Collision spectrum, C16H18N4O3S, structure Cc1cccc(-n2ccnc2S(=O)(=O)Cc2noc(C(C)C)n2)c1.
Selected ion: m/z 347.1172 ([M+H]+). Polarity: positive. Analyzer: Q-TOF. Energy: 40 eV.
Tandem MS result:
+++ over 30%: 146.0609; 159.0923 [C10H11N2+]; 177.0487 [C9H9N2S+]; 205.0438 [C10H9N2OS+]
++ 5 to 30%: 118.0659; 130.0657; 162.0307; 186.1031; 223.0540 [C10H11N2O2S+]; 277.0757 [C12H13N4O2S+]
+ up to 5%: 117.0579; 119.0727; 131.0729; 158.0841 [C10H10N2+]; 169.0766; 198.1030
